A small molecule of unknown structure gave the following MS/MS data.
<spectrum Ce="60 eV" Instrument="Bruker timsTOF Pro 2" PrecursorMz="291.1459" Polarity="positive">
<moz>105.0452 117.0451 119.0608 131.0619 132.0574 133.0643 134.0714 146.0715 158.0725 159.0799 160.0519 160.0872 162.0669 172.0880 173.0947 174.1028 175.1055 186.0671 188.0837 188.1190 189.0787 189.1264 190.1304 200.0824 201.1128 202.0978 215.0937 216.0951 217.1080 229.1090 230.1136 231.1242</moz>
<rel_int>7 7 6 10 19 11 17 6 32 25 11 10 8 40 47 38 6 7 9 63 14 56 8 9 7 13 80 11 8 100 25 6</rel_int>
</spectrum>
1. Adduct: [M+H]+
2. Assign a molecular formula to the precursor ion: C14H19N4O3+
3. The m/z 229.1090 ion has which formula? C12H13N4O+
4. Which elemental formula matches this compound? C14H18N4O3
5. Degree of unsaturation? 8
6. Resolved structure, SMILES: Cn1nc(C(C)(C)C)c2cc(C(=O)NCC(=O)O)cnc21
